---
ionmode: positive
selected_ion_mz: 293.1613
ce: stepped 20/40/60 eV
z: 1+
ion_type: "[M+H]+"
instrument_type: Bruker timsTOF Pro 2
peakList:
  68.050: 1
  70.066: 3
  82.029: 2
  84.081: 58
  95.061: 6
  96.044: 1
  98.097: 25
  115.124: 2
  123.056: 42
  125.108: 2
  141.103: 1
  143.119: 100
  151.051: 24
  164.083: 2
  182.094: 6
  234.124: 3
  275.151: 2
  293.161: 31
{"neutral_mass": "292.1535", "candidate_formulas": "C14H20N4O3 (+1.7 ppm), C14H28O2S2 (+3.3 ppm), C9H20F4N4O2 (+6.1 ppm), C13H24O7 (+6.2 ppm), C14H23ClF2N2 (+7.7 ppm); 14 CHNOPSFCl formulas within 10 ppm", "formula": "C14H20N4O3", "smiles": "C(=O)(c1nc(C)c(C)[nH]c1=O)N(C)C1CCCCNC1=O"}
